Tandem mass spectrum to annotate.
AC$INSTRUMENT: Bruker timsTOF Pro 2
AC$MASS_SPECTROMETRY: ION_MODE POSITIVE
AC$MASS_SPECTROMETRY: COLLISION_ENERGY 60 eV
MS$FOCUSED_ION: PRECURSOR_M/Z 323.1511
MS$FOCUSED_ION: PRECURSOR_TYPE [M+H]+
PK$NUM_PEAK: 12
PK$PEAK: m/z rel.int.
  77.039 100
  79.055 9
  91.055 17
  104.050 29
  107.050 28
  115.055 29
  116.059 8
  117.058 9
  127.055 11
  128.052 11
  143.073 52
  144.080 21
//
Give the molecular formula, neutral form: C18H18N4O2
Can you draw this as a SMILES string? CC(NC(=O)Cc1ccccc1O)c1cn(-c2ccccc2)nn1
